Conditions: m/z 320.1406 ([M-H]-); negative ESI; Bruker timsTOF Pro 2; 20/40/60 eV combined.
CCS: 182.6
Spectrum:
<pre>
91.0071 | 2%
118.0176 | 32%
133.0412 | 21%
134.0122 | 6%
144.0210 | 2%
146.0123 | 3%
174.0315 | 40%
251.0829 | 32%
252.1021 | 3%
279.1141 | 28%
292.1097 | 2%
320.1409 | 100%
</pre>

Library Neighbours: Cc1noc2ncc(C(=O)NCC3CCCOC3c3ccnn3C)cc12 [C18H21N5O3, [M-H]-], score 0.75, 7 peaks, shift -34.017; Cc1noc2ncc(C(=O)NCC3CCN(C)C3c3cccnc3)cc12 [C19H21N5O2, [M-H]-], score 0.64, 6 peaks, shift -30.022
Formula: C19H19N3O2
Precursor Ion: C19H18N3O2-
Groups: amide, benzene ring, pyridine
Smiles: Cc1noc2ncc(C(=O)NCC3(c4ccccc4)CCC3)cc12
